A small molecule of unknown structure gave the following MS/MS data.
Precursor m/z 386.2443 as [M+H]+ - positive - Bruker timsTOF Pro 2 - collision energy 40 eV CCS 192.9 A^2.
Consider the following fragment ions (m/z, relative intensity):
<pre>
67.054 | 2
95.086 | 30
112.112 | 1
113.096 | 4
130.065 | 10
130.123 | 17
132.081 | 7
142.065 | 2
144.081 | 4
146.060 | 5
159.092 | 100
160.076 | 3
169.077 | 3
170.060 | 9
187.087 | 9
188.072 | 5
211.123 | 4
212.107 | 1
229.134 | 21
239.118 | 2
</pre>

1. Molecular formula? C22H31N3O3
2. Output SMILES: CC(C)C(=O)NC(Cc1c[nH]c2ccccc12)C(=O)NC1CCCC1CCO
